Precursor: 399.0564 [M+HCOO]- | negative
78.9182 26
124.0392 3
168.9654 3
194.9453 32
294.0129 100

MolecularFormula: C15H19BrN2O3. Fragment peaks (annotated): 294.0129 C13H13BrNO2-; 194.9453 C8H4BrO-; 78.9182 Br-. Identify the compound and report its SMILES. NC(=O)CC1(O)CCCN(C(=O)Cc2cccc(Br)c2)C1. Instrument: Bruker timsTOF Pro 2. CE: 40 eV. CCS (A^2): 193.4.
